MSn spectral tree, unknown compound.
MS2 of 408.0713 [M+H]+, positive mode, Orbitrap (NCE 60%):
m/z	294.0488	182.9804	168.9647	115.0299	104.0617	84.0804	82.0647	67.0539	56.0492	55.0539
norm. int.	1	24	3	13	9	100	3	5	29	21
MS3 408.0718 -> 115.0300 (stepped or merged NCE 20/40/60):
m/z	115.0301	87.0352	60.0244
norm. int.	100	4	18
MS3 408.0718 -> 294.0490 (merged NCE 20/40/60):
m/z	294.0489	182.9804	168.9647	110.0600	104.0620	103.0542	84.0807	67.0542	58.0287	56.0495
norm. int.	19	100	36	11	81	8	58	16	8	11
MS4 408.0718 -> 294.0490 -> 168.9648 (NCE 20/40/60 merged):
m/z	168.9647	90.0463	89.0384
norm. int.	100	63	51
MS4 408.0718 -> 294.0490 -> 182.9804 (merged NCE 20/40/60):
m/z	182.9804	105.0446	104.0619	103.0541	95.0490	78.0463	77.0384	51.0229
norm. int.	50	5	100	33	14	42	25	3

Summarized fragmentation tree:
C18H20BrFN3O2+ -(C14H16BrNO)-> C4H4FN2O+
C18H20BrFN3O2+ -(C4H3FN2O)-> C14H17BrNO+ -(C7H11NO)-> C7H6Br+
C18H20BrFN3O2+ -(C4H3FN2O)-> C14H17BrNO+ -(C6H9NO)-> C8H8Br+
Molecular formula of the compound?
C18H19BrFN3O2
SMILES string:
O=C(CCc1ccccc1Br)N1CCC(Oc2ncc(F)cn2)CC1
